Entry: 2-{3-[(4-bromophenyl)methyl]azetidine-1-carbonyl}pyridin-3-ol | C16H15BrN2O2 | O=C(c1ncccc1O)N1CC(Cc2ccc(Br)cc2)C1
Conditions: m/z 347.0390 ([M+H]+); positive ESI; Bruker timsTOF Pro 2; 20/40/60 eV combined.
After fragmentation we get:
90.0472 4
94.0293 84
112.0399 4
115.0548 19
121.0399 4
122.0241 53
128.0624 5
129.0703 43
130.0781 100
135.0560 4
151.0507 16
168.9651 26
208.9963 42
226.0229 33
347.0390 69
Collision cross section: 164.5
